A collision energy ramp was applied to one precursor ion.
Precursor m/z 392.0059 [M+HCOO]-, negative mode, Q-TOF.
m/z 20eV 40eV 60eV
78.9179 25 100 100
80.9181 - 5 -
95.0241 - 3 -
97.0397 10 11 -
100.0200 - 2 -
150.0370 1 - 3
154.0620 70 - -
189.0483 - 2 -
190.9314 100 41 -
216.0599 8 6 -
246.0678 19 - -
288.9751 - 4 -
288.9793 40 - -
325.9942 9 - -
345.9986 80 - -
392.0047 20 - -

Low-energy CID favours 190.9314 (C6H2BrF2-), whereas high-energy CID favours 78.9179 (Br-).
{"fragments": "345.9986 C12H11BrF2N3O2-, 288.9793 C10H8BrF2N2O-, 246.0678 C12H9FN3O2-, 190.9314 C6H2BrF2-, 154.0620 C6H8N3O2-, 97.0397 C4H5N2O-, 78.9179 Br-", "formula": "C12H12BrF2N3O2", "name": "1-[1-(3-bromo-2,5-difluorobenzoyl)azetidin-3-yl]-3-methylurea", "smiles": "CNC(=O)NC1CN(C(=O)c2cc(F)cc(Br)c2F)C1"}
